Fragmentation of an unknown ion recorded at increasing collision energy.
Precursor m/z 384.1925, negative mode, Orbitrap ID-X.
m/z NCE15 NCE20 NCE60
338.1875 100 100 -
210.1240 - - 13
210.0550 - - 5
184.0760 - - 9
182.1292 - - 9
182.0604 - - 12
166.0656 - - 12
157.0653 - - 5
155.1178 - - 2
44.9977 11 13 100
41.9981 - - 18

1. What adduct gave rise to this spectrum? [M+HCOO]-
2. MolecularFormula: C20H25N3O2
3. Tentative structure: CN1CCC(CNC(=O)CNC(=O)c2ccc3ccccc3c2)CC1
